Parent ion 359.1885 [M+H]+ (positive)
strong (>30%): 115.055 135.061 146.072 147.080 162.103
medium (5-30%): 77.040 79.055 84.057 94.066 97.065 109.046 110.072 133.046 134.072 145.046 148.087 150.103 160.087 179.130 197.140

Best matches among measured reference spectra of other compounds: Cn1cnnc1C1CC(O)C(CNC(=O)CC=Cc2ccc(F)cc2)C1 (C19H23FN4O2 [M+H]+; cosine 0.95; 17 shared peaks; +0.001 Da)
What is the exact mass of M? 358.1805
Formulas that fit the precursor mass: C10H26N6O8 (0.0 ppm), C11H25ClF2N8O (+1.2 ppm), C19H23FN4O2 (+2.0 ppm), C15H28F2O7 (+2.6 ppm), C9H21F3N10O2 (+3.1 ppm); 61 CHNOPSFCl formulas within 10 ppm
What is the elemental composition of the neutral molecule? C19H23FN4O2
Precursor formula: C19H24FN4O2+
Which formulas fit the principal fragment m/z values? 147.080 C10H11O+; 135.061 C9H8F+; 133.046 C9H6F+; 109.046 C7H6F+; 84.057 C3H6N3+
Class-specific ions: 109.046 = fluorobenzyl
Key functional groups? amide, alcohol, benzene ring, aryl fluoride
Which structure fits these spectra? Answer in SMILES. Cn1cnnc1C1CC(O)C(CNC(=O)CC=Cc2ccccc2F)C1
Which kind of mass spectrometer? Bruker timsTOF Pro 2
Energy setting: 60 eV
CCS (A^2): 189.3
